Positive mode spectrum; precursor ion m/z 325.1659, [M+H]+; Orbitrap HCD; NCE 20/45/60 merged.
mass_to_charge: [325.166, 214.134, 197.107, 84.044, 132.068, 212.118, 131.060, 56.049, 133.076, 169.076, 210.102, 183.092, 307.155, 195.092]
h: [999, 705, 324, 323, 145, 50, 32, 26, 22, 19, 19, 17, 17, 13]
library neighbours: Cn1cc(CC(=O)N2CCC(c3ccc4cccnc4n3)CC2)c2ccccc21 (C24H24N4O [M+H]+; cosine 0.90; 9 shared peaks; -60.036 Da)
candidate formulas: C18H20N4O2 (0.0 ppm), C15H29FO2S2 (-2.1 ppm), C12H26Cl2N6 (-3.0 ppm), C11H17FN10O (+4.8 ppm), C15H26F2O3S (+4.8 ppm); 18 CHNOPSFCl formulas within 5 ppm
formula: C18H20N4O2
fragments: 214.134 C13H16N3+; 197.107 C13H13N2+; 84.044 C4H6NO+
rdbe: 11
smiles: O=C1CCC(C(=O)N2CCC(c3ccc4cccnc4n3)CC2)N1
name: 5-[4-(1,8-naphthyridin-2-yl)piperidine-1-carbonyl]pyrrolidin-2-one
